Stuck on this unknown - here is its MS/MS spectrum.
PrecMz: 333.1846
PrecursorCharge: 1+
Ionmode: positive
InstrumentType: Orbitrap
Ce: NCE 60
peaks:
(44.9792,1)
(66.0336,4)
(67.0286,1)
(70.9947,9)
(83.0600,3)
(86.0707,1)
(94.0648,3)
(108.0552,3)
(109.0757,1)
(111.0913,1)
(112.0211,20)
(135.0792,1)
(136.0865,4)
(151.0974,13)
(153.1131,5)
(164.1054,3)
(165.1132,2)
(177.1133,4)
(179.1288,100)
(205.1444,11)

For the [M+H]+ case the neutral comes to 333.1846 - 1.0073 = 332.1773 Da.
Exam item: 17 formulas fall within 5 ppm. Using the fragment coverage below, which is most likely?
C13H22F2N6O2 +0.3 ppm, 84%
C18H25ClN4 +1.7 ppm, 84%
C16H24N6S -3.0 ppm, 100%
C16H21FN6O +3.7 ppm, 84%
Annotation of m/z 112.0211 as C5H6NS+ requires C16H24N6S; C18H25ClN4 cannot supply it.
C16H24N6S accounts for the largest share of fragment intensity and is selected (-3.0 ppm, RDBE 8).
Given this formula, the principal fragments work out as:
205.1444 C11H17N4+, loss of C5H8N2S
179.1288 C9H15N4+, loss of C7H10N2S
177.1133 C9H13N4+, loss of C7H12N2S
153.1131 C7H13N4+, loss of C9H12N2S
151.0974 C7H11N4+, loss of C9H14N2S
136.0865 C7H10N3+, loss of C9H15N3S
112.0211 C5H6NS+, loss of C11H19N5
66.0336 C4H4N+, loss of C12H21N5S
Fragments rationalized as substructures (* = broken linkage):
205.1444 *CCN(CC*)c1nc(C)cc(NCC)n1
153.1131 *N(*)c1nc(C)cc(NCC)n1
151.0974 *N(*)c1nc(C)cc(NCC)n1
136.0865 *c1nc(C)cc(NCC)n1
Formula C16H24N6S - structure CCNc1cc(C)nc(N2CCN(Cc3csc(C)n3)CC2)n1.
